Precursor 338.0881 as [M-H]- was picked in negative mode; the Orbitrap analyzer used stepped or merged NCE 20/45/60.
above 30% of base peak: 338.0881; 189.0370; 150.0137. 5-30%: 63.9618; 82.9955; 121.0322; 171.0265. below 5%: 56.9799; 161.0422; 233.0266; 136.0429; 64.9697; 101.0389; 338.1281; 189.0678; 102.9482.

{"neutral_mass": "339.0963", "precursor_ion": "C16H20NO3S2-", "fragments": "189.0370 C11H9OS-; 171.0265 C11H7S-; 121.0322 C4H9O2S-; 82.9955 C4H3S-; 63.9618 O2S-", "formula": "C16H21NO3S2", "rdbe": "7", "groups": "alcohol, sulfonamide, benzene ring, thiophene", "smiles": "CC(C)CS(=O)(=O)NCc1ccc(C(O)c2ccccc2)s1"}
